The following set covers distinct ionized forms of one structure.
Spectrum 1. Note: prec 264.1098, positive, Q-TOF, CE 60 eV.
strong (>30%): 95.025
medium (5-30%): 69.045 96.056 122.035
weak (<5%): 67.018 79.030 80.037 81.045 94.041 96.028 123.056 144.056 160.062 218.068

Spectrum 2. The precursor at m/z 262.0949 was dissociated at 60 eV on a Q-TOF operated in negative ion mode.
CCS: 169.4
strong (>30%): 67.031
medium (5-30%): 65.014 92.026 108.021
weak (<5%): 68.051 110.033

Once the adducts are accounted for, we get 263.1025 from 264.1098 as [M+H]+; 263.1022 from 262.0949 as [M-H]-.
1. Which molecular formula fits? C11H13N5O3
2. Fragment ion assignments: from the [M-H]- precursor, 108.021 C4H2N3O-; 92.026 C4H2N3-; 67.031 C3H3N2-; 65.014 C3HN2-
3. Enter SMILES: CCn1nccc1C(=O)Nc1ccn(CC(=O)O)n1
4. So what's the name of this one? 2-[3-(1-ethyl-1H-pyrazole-5-amido)-1H-pyrazol-1-yl]acetic acid
